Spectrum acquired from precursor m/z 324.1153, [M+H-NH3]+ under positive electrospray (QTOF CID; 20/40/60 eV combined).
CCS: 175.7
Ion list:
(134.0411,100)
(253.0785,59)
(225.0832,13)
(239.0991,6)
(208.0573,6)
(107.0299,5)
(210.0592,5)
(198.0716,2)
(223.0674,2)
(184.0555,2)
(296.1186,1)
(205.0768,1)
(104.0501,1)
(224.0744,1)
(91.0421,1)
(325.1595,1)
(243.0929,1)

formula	C18H17FN4O2
groups	amide, aniline nitrogen, nitrile, benzene ring, aryl fluoride
smiles	CN(CC(N)=O)C(=O)c1cccc(NCc2ccc(F)c(C#N)c2)c1
name	2-[1-(3-{[(3-cyano-4-fluorophenyl)methyl]amino}phenyl)-N-methylformamido]acetamide
